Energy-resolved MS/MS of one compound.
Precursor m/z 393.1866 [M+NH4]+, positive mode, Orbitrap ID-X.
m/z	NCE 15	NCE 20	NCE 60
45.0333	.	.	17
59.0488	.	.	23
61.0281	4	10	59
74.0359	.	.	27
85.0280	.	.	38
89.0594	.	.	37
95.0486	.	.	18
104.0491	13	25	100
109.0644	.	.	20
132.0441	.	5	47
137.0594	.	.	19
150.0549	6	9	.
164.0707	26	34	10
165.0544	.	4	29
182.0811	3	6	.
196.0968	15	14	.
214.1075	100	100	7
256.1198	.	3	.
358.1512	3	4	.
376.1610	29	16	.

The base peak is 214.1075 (C10H16NO4+) when the collision energy is low and 104.0491 (C7H6N+) when it is high.
{"fragments": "376.1610 C16H26NO9+, 214.1075 C10H16NO4+, 196.0968 C10H14NO3+, 165.0544 C9H9O3+, 164.0707 C9H10NO2+, 137.0594 C8H9O2+, 132.0441 C8H6NO+, 109.0644 C7H9O+", "formula": "C16H25NO9", "np_class": "Amino acids and Peptides / Amino acid glycosides", "smiles": "COC1CC(OC2OC(CO)C(O)C(O)C2O)C(=CC#N)C(O)C1OC", "name": "Simmondsin"}
